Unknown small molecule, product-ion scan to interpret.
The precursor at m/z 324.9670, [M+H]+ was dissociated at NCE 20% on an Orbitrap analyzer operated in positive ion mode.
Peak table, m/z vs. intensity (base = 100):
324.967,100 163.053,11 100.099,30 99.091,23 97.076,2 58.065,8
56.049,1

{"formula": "C9H13BrN2O2S2", "groups": "tertiary amine, sulfonamide, piperazine, thiophene, aryl bromide", "name": "1-[(5-bromo-2-thienyl)sulfonyl]-4-methylpiperazine", "smiles": "CN1CCN(S(=O)(=O)c2ccc(Br)s2)CC1"}
